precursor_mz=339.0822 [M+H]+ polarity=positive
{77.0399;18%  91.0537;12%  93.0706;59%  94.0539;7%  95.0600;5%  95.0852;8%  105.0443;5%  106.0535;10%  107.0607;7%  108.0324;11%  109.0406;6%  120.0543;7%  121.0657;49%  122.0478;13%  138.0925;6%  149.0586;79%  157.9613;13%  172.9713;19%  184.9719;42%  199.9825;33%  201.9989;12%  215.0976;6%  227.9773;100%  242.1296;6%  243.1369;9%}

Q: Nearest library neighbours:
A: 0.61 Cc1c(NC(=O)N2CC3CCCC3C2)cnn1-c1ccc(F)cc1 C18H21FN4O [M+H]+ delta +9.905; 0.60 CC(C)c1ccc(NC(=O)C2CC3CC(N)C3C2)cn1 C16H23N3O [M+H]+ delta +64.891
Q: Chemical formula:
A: C14H19BrN4O
Q: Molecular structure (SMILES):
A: NC1CC2CC(C(=O)N3CCn4ncc(Br)c4C3)CC12
Q: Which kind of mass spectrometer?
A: Bruker timsTOF Pro 2
Q: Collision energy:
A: 40 eV
Q: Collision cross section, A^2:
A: 170.3
